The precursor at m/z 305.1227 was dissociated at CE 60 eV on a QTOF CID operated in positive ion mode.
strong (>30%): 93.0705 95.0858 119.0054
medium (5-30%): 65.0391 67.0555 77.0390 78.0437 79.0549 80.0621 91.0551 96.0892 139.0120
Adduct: [M+H]+
Formula: C12H15F3N4O2
Smiles: O=C(NCc1nc(C(F)(F)F)no1)NC1CCC=CCC1
